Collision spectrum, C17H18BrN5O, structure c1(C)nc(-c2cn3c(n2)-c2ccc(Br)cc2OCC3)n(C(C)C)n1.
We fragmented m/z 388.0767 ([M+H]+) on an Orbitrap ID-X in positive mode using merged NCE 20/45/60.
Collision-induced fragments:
intense [above 30% of base peak] at m/z 346.0295 [C14H13BrN5O+]; 388.0764 [C17H19BrN5O+].
moderate [5-30%] at m/z 291.0130; 238.1082 [C13H12N5+]; 266.1036 [C14H12N5O+]; 183.0915.
faint [below 5%] at m/z 57.0444; 318.0246; 211.0864; 267.1114 [C14H13N5O+]; 169.0758 [C11H9N2+]; 239.1160.
